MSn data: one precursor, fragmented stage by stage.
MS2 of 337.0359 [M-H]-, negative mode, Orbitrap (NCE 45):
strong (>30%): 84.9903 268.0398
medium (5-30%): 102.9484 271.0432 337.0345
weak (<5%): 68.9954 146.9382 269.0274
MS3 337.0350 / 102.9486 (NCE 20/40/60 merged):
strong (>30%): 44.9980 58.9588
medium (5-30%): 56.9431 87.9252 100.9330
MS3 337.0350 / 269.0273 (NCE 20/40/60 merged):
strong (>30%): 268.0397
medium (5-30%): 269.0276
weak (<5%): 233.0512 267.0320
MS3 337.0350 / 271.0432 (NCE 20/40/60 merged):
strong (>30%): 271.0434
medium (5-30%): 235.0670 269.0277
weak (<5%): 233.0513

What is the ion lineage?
C16H9ClF3N2O-, minus CH2F2O gives C15H7ClFN2-
C16H9ClF3N2O-, minus CF2O gives C15H9ClFN2-
Q: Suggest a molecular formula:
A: C16H10ClF3N2O
Q: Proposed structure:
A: FC(F)(F)Oc1ccc(Nc2ccc3cccc(Cl)c3n2)cc1
